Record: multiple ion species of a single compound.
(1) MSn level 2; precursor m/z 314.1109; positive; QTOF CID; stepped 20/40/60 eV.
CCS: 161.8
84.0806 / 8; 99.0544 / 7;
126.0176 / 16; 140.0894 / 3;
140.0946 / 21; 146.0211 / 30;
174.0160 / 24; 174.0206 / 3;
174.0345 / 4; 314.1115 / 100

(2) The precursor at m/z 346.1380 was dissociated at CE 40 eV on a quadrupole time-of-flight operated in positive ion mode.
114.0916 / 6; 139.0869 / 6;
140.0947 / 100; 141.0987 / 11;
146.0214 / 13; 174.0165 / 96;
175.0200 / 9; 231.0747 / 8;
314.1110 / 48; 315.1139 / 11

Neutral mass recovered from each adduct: 345.1298 from 314.1109 as [M+H-CH3OH]+; 345.1307 from 346.1380 as [M+H]+.
{"formula": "C15H18F3N3O3", "fragments": "from the [M+H-CH3OH]+ precursor, 174.0160 C7H3F3NO+, 146.0211 C6H3F3N+, 140.0946 C7H12N2O+, 99.0544 C4H7N2O+, 84.0806 C5H10N+", "smiles": "COCCN1CCCN(C(=O)c2ccncc2C(F)(F)F)CC1=O"}
